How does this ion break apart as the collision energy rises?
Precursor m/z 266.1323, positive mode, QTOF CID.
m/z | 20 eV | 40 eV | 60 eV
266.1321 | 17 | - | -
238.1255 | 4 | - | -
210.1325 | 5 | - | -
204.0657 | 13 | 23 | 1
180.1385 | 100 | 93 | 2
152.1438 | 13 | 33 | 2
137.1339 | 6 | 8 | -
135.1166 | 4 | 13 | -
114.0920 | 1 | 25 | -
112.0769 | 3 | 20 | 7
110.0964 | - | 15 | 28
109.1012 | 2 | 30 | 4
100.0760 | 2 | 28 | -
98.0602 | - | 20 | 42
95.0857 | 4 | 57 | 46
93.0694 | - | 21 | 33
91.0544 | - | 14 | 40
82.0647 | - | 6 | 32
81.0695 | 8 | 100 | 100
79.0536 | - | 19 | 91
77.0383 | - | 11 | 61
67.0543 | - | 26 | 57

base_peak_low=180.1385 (C11H18NO+); base_peak_high=81.0695 (C6H9+)
{"adduct": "[M+H]+", "formula": "C13H19N3OS", "name": "4-methyl-1-(1,2,3-thiadiazole-5-carbonyl)-decahydroquinoline", "smiles": "CC1CCN(C(=O)c2cnns2)C2CCCCC12"}
